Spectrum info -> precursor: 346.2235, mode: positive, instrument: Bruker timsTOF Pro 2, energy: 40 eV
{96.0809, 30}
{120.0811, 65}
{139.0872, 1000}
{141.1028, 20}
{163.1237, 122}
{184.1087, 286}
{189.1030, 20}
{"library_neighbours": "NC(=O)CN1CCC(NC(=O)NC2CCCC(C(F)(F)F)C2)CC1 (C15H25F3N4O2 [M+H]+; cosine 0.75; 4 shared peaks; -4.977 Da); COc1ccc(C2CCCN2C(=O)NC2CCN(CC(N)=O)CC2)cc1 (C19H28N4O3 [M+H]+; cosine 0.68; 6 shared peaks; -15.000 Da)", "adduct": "[M+H]+", "formula": "C18H27N5O2", "smiles": "NC(=O)CN1CCC(NC(=O)N2CCN(c3ccccc3)CC2)CC1"}
